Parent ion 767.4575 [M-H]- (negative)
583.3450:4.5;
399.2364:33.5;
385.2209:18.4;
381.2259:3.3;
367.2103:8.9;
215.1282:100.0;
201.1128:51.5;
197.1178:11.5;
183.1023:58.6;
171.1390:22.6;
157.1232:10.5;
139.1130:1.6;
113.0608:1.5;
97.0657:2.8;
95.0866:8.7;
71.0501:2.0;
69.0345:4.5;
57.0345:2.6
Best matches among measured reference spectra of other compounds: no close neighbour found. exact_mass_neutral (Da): 768.4660. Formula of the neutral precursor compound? C41H68O13. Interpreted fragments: 399.2364 C21H35O7-, 385.2209 C20H33O7-, 215.1282 C11H19O4-, 201.1128 C10H17O4-, 197.1178 C11H17O3-, 183.1023 C10H15O3-, 171.1390 C10H19O2-, 157.1232 C9H17O2-. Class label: Tetracarboxylic acids and derivatives. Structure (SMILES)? C1(CC(O)CC)CCC(C(C)C(=O)OC(C)CC2CCC(C(C)C(=O)OC(C)CC3CCC(C(C)C(=O)OC(C)CC4CCC(C(C)C(=O)O)O4)O3)O2)O1. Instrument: Orbitrap ID-X. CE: 30% (normalized).
